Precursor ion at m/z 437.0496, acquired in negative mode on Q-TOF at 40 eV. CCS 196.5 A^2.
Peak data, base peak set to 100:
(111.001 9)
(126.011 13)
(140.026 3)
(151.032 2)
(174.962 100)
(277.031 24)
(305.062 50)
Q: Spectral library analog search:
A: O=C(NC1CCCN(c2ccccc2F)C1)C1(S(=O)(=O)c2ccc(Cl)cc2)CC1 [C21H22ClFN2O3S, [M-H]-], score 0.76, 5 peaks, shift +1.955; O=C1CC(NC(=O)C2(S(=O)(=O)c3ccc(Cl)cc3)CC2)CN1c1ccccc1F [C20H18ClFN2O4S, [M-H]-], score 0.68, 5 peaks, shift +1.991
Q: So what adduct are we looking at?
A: [M-H]-
Q: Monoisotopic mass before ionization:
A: 438.0572
Q: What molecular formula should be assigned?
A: C20H20Cl2N2O3S
Q: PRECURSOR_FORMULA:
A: C20H19Cl2N2O3S-
Q: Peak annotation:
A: 174.962 C6H4ClO2S-; 126.011 C6H5ClN-; 111.001 C6H4Cl-
Q: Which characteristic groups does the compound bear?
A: amide; sulfone; aniline nitrogen; benzene ring; pyrrolidine; aryl chloride
Q: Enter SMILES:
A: O=C(NC1CCN(c2ccc(Cl)cc2)C1)C1(S(=O)(=O)c2ccc(Cl)cc2)CC1
